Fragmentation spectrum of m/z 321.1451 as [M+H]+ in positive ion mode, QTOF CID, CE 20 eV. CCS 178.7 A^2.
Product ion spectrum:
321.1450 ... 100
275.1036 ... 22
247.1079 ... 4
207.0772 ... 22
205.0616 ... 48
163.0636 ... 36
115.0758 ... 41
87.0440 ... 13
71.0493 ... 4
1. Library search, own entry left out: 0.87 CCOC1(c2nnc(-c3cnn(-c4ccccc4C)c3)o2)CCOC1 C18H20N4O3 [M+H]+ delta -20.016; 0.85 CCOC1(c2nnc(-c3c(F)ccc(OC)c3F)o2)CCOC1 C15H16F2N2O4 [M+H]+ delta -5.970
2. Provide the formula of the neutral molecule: C16H20N2O5
3. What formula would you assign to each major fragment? 275.1036 C14H15N2O4+, 207.0772 C10H11N2O3+, 205.0616 C10H9N2O3+, 115.0758 C6H11O2+, 87.0440 C4H7O2+
4. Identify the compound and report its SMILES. CCOC1(c2nnc(-c3ccc(OC)c(OC)c3)o2)CCOC1
